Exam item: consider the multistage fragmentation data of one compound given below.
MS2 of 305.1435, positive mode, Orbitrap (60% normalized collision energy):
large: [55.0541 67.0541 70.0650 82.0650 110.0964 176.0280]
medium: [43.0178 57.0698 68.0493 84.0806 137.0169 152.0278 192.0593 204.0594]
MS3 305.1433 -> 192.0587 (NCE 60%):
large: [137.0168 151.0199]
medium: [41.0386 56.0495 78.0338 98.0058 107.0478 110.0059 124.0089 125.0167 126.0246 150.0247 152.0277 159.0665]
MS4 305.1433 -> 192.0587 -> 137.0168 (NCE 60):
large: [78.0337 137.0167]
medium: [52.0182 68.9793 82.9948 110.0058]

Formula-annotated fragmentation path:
C15H21N4OS+ -(C6H11NO)-> C9H10N3S+ -(C3H5N)-> C6H5N2S+
- Precursor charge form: [M+H]+
- Formula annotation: C15H20N4OS
- Tentative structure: c1cc2sc(NC3CCN(C4CCOCC4)C3)nc2cn1
